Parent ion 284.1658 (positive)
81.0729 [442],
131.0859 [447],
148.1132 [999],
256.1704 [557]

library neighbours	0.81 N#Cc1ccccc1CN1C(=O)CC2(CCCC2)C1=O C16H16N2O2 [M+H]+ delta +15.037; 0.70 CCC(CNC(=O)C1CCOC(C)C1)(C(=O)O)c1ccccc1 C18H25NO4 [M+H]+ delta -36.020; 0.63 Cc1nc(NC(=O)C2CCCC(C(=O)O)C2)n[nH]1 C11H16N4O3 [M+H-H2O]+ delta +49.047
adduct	[M+H-H2O]+
formula	C18H23NO3
fragments	256.1704 C17H22NO+; 148.1132 C10H14N+; 131.0859 C10H11+
rdbe	8
smiles	CCC(CNC(=O)C1CC=CCC1)(C(=O)O)c1ccccc1
name	2-{[(cyclohex-3-en-1-yl)formamido]methyl}-2-phenylbutanoic acid
instrument	Bruker timsTOF Pro 2
collision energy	20 eV
ccs	162.6
